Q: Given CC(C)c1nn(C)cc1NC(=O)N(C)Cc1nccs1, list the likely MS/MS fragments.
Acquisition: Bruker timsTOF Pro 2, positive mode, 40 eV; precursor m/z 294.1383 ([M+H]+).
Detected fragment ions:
<mass_to_charge>81.045 86.007 96.056 98.006 124.051 129.049 166.098</mass_to_charge>
<height>4 58 5 8 100 5 61</height>
<annotation>"C4H5N2+" "C3H4NS+" "C4H6N3+" "C4H4NS+" "C5H6N3O+" "C5H9N2S+" "C8H12N3O+"</annotation>
CCS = 168.9
